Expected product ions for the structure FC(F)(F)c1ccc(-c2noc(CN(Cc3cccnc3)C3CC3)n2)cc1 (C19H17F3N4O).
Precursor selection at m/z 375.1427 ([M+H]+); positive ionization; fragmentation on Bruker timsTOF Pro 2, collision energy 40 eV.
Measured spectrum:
{"ms2": {"92.0499": 100, "94.0658": 7, "117.0580": 3, "120.0814": 2, "130.0657": 3, "132.0817": 5, "133.0824": 2, "161.1079": 62, "199.0486": 3}}
